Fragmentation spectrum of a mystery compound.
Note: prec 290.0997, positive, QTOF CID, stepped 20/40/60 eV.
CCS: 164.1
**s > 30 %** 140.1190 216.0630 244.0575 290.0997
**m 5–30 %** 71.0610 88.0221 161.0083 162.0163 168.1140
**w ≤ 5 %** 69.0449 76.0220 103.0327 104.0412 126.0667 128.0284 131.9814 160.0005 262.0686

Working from [M+H]+: M = 290.0997 - 1.0073 = 289.0924 Da.
How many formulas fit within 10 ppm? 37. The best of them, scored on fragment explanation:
C11H19N3O2S2 +1.9 ppm, 99%
C7H15F3N5O2P +3.0 ppm, 71%
C10H15N3O7 +4.9 ppm, 90%
C8H17F2N3O4S +5.7 ppm, 90%
C11H16FN3O3S +9.6 ppm, 85%
C11H19N3O2S2 accounts for the largest share of fragment intensity and is selected (+1.9 ppm, RDBE 4).
Major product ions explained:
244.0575 C9H14N3OS2+, loss of ethanol (C2H6O)
216.0630 C8H14N3S2+, loss of C3H6O2
162.0163 C4H8N3S2+, loss of C7H12O2
160.0005 C4H6N3S2+, loss of C7H14O2
Explained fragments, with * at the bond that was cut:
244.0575 *C(=O)C(CCC)Sc1nnc(N(C)C)s1
216.0630 *C(CCC)Sc1nnc(N(C)C)s1
162.0163 *Sc1nnc(N(C)C)s1
160.0005 *Sc1nnc(N(C)C)s1
Conclusion: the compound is CCCC(Sc1nnc(N(C)C)s1)C(=O)OCC, formula C11H19N3O2S2.
